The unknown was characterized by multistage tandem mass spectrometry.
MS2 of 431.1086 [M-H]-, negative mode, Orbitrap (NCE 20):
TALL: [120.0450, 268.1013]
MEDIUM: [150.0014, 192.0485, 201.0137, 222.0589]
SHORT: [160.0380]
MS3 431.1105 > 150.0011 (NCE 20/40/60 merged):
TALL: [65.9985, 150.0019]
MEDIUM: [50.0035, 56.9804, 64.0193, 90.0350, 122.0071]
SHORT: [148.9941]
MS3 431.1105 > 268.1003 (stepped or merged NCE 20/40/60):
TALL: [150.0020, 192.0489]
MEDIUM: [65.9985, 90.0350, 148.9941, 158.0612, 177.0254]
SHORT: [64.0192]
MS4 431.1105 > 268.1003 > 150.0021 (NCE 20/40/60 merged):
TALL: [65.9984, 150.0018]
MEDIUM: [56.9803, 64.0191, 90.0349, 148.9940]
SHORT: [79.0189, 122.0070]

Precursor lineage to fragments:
C21H23N2O4S2- -(C14H19NO3S)-> C7H4NOS-
C21H23N2O4S2- -(C8H5NOS)-> C13H18NO3S- -(C6H14O2)-> C7H4NOS-
Formula: C21H24N2O4S2
Smiles: CCOC(=O)c1c(NC(=S)NC(=O)c2ccccc2)sc2c1CC(C(C)C)OC2
